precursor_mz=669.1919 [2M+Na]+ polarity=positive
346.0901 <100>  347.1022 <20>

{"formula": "C16H13N5O3", "instrument": "Bruker timsTOF Pro 2", "collision_energy": "20 eV", "ccs": "240.2"}
